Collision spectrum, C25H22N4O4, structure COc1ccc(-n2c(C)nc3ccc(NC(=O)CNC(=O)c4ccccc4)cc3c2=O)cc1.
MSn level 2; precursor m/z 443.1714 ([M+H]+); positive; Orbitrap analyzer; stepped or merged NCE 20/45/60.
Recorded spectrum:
peakList = [(77.0381, 0.02), (95.0486, 0.06), (105.0330, 0.60), (133.0756, 0.17), (134.0596, 0.05), (148.0753, 0.19), (162.0545, 0.04), (282.1238, 0.56), (294.1239, 0.10), (308.1032, 0.08), (386.1503, 0.03), (443.1713, 1.00)]
